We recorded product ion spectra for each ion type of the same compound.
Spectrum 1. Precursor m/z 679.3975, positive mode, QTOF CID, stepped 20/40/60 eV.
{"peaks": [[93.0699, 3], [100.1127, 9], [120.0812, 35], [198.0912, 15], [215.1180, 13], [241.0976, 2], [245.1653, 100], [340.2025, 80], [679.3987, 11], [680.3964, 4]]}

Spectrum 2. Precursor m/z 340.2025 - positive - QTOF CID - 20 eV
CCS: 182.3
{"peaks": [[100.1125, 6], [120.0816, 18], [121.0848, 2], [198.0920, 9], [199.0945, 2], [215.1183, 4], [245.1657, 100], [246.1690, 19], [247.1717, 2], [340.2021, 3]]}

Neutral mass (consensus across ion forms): 339.1951 from 679.3975 as [2M+H]+; 339.1952 from 340.2025 as [M+H]+
Question: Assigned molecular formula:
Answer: C20H25N3O2
Question: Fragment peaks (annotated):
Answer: from the [2M+H]+ precursor, 340.2025 C20H26N3O2+; 245.1653 C15H21N2O+; 215.1180 C13H15N2O+; 198.0912 C13H12NO+; 120.0812 C8H10N+
Question: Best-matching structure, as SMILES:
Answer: O=C(NCc1ccc(Cn2ccccc2=O)cc1)NCC1CCCC1
